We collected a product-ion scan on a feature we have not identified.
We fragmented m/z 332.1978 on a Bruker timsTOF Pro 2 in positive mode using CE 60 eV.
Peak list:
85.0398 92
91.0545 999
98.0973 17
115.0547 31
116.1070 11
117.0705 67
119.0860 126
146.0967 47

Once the [M+H]+ adduct is accounted for, M = 332.1978 - 1.0073 = 331.1905 Da.
Of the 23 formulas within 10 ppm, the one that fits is C18H25N3O3 (+2.8 ppm, RDBE 8).
Product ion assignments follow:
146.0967 C10H12N+, loss of C8H14N2O3
119.0860 C9H11+, loss of C9H15N3O3
117.0705 C9H9+, loss of C9H17N3O3
115.0547 C9H7+, loss of C9H19N3O3
91.0545 C7H7+, loss of C11H19N3O3; benzyl/tropylium
85.0398 C3H5N2O+, loss of C15H21NO2
The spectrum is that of 1-[2-(5-hydroxy-2-methylpiperidin-1-yl)-2-oxoethyl]-4-phenyl-1,3-diazinan-2-one, C18H25N3O3, SMILES CC1CCC(O)CN1C(=O)CN1CCC(c2ccccc2)NC1=O.
